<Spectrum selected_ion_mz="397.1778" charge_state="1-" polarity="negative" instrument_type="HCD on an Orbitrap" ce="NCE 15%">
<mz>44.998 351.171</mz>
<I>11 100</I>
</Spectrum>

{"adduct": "[M+HCOO]-", "formula": "C21H24N2O3", "fragments": "351.171 C21H23N2O3-", "smiles": "COc1ccc(CCC(=O)Nc2ccc3c(c2)N(C(C)=O)CCC3)cc1"}
